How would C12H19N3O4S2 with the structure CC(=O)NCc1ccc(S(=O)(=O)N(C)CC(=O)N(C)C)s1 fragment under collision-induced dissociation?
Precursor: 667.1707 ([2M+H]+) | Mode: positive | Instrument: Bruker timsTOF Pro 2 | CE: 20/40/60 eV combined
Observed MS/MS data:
```text
> 112.0218 19 (C5H6NS+)
> 117.1026 20 (C5H13N2O+)
> 179.0484 16 (C5H11N2O3S+)
> 211.0933 24
> 334.0878 100 (C12H20N3O4S2+)
```
CCS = 235.4
